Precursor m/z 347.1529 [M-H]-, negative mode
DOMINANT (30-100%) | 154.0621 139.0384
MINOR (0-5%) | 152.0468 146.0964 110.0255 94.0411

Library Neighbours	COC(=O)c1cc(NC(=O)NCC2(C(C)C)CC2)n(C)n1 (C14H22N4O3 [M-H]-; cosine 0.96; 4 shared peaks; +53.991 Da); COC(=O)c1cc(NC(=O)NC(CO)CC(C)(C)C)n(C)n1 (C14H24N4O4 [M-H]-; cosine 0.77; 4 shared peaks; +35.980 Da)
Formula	C17H21FN4O3
Groups	ester; methoxy; urea; benzene ring; pyrazole; aryl fluoride
Smiles	COC(=O)c1cc(NC(=O)NCC(C)(C)c2ccccc2F)n(C)n1
Name	methyl 5-({[2-(2-fluorophenyl)-2-methylpropyl]carbamoyl}amino)-1-methyl-1H-pyrazole-3-carboxylate
Instrument	Bruker timsTOF Pro 2
Collision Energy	40 eV
Ccs	192.2
